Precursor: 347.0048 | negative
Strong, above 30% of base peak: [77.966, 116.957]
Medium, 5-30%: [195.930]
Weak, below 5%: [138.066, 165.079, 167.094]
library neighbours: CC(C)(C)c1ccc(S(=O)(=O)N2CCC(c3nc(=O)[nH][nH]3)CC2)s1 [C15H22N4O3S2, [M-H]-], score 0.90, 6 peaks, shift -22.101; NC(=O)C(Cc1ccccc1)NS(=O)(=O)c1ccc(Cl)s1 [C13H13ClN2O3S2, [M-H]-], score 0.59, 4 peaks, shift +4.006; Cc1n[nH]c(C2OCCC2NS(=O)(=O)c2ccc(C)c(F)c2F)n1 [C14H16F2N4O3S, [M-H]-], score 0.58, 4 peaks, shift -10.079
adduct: [M-H]-
candidate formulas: C11H13ClN4O3S2 (+0.9 ppm), C12H8F4N4S2 (-1.7 ppm), C13H11Cl2F5O (+3.9 ppm), C20H7F2O2P (-8.9 ppm), C15H15Cl2FO2S (-9.5 ppm); 145 CHNOPSFCl formulas within 10 ppm
formula: C11H13ClN4O3S2
precursor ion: C11H12ClN4O3S2-
fragments: 195.930 C4H3ClNO2S2-; 116.957 C4H2ClS-; 77.966 NO2S-
groups: sulfonamide, piperidine, thiophene, aryl chloride
smiles: n1c(C2CCN(S(=O)(=O)c3sccc3Cl)CC2)[nH][nH]c1=O
instrument: Bruker timsTOF Pro 2
collision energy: 60 eV
ccs: 170.2
